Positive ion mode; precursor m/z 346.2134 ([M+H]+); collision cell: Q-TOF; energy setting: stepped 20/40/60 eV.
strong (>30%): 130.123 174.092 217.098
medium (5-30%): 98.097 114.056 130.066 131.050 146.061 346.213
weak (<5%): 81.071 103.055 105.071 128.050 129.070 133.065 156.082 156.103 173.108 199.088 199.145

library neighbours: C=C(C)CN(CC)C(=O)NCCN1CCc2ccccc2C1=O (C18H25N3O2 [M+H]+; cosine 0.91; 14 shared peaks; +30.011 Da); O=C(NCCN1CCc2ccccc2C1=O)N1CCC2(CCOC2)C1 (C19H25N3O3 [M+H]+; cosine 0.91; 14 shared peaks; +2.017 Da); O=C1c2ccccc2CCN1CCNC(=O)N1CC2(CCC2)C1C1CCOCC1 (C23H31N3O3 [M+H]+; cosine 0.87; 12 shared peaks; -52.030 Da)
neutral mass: 345.2052
formula: C19H27N3O3
rdbe: 8
smiles: C(CNC(=O)N1CCC(OC)CC1C)N1CCc2ccccc2C1=O
name: 4-methoxy-2-methyl-N-[2-(1-oxo-1,2,3,4-tetrahydroisoquinolin-2-yl)ethyl]piperidine-1-carboxamide
